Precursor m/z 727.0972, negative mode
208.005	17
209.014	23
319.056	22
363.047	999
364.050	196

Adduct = [2M-H]-
Formula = C16H13FN2O5S
Rdbe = 11
Smiles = O=C1CCc2cc(S(=O)(=O)Nc3cc(C(=O)O)ccc3F)ccc2N1
Instrument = Bruker timsTOF Pro 2
Collision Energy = stepped 20/40/60 eV
Ccs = 236.0
